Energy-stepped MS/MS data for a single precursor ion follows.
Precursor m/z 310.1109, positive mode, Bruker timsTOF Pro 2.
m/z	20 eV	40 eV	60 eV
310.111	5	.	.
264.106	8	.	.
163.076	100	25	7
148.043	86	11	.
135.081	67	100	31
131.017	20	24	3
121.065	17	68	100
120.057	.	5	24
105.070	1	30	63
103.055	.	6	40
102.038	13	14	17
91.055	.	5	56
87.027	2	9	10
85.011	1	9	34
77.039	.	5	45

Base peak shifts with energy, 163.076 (C10H11O2+) first, then 121.065 (C8H9O+) at the top of the ramp.
Adduct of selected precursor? [M+H]+
What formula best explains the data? C15H19NO4S
Write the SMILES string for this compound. COc1cccc(CCC(=O)NC2(C(=O)O)CCSC2)c1
